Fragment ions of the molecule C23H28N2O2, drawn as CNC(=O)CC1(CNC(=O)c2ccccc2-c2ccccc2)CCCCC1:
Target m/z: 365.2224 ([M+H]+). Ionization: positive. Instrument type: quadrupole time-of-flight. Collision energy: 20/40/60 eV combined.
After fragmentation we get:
365.223	14	C23H29N2O2+
334.181	6	C22H24NO2+
181.065	100	C13H9O+
168.139	4	C10H18NO+
167.155	7	C10H19N2+
154.123	5	C9H16NO+
153.070	40	C12H9+
152.063	20	C12H8+
Collision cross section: 186.7
